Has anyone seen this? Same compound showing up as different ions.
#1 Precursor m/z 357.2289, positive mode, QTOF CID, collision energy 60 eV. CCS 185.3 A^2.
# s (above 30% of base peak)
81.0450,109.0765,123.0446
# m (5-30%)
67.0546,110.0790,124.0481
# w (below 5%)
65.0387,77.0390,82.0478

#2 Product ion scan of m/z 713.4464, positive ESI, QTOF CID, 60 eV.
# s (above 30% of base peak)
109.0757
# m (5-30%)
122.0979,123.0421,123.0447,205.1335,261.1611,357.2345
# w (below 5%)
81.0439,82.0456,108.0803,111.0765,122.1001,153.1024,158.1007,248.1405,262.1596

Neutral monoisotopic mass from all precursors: 356.2216 from 357.2289 as [M+H]+; 356.2196 from 713.4464 as [2M+H]+.
Question: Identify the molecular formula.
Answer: C20H28N4O2
Question: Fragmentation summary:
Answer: from the [M+H]+ precursor, 123.0446 C7H7O2+, 109.0765 C6H9N2+, 81.0450 C4H5N2+, 67.0546 C5H7+
Question: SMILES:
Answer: C1C(N(Cc2nccn2CC)C(=O)c2oc(C)cc2C)C12CCNCC2
Question: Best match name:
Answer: N-{6-azaspiro[2.5]octan-1-yl}-N-[(1-ethyl-1H-imidazol-2-yl)methyl]-3,5-dimethylfuran-2-carboxamide
